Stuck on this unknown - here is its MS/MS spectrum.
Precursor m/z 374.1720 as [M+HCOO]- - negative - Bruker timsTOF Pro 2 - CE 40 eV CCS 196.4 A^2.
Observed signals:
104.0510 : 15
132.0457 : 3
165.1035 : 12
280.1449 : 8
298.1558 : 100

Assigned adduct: [M+HCOO]-. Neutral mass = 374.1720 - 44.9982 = 329.1738 Da.
Formula: C18H23N3O3, -0.4 ppm, RDBE 9 (one of 34 candidates at 10 ppm).
Candidate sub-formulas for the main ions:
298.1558 C17H20N3O2-, loss of C2H4O3
280.1449 C17H18N3O-, loss of C2H6O4
165.1035 C9H13N2O-, loss of C10H11NO4
132.0457 C8H6NO-, loss of C11H18N2O4
104.0510 C7H6N-, loss of C12H18N2O5
The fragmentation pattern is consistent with Cn1cc(C(=O)NC(CO)c2ccccc2)c(C2CCOCC2)n1, formula C18H23N3O3.
